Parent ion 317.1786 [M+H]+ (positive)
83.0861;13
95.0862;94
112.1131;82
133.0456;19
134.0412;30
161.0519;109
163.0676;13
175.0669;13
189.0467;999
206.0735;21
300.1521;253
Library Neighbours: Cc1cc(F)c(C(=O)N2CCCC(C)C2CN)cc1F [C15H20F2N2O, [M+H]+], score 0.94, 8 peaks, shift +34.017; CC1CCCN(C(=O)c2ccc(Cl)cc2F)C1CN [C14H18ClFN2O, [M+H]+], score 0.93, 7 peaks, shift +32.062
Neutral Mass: 316.1699
Formula: C17H21FN4O
Precursor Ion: C17H22FN4O+
Groups: amide, primary amine, benzene ring, piperidine, pyrazole, aryl fluoride
Smiles: CC1CCCN(C(=O)c2ccc(-n3cccn3)c(F)c2)C1CN
Instrument: Bruker timsTOF Pro 2
Collision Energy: 40 eV
Ccs: 179.2
